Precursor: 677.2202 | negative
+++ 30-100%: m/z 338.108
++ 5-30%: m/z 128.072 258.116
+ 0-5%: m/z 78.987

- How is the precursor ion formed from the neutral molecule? [2M-H]-
- MONOISOTOPIC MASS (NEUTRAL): 339.1140
- Elemental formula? C16H21NO5S
- Any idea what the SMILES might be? CS(=O)(=O)C(Cc1ccccc1)C(=O)N1CCC(C(=O)O)CC1
- Title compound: 1-(2-methanesulfonyl-3-phenylpropanoyl)piperidine-4-carboxylic acid
- Instrument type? Bruker timsTOF Pro 2
- CE: 20/40/60 eV combined
- CCS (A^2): 254.8
